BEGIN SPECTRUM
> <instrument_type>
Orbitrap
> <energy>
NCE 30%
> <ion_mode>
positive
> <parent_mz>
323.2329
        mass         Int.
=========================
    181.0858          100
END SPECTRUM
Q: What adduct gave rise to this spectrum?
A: [M+H]+
Q: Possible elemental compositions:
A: C18H30N2O3 (-0.1 ppm), C16H32F2N2S (+0.6 ppm), C13H31ClN6O (+2.6 ppm), C12H31N6O2P (+3.1 ppm), C11H27FN8O2 (+4.7 ppm); 7 CHNOPSFCl formulas within 5 ppm
Q: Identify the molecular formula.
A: C18H30N2O3
Q: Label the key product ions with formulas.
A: 181.0858 C10H13O3+
Q: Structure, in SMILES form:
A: CCC(C)N1CCN(Cc2cc(OC)c(OC)c(OC)c2)CC1
Q: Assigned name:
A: 1-(butan-2-yl)-4-(3,4,5-trimethoxybenzyl)piperazine
